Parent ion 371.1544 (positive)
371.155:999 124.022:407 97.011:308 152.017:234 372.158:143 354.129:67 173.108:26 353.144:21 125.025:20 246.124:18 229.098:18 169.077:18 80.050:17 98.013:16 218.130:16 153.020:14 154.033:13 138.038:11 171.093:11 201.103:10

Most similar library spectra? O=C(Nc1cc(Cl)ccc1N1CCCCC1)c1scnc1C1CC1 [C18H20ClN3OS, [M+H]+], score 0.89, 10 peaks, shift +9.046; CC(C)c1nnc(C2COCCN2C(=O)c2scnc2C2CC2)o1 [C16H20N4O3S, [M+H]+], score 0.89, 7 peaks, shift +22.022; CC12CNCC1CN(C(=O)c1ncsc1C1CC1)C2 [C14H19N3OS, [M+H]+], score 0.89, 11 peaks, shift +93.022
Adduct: [M+H]+
neutral_monoisotopic_mass: 370.1463
What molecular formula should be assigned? C19H22N4O2S
Inferred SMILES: NC(=O)C1CCN(c2ccccc2NC(=O)c2scnc2C2CC2)CC1
Name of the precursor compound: 1-[2-(4-cyclopropyl-1,3-thiazole-5-amido)phenyl]piperidine-4-carboxamide
MS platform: Bruker timsTOF Pro 2
Which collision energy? stepped 20/40/60 eV
CCS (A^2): 185.8
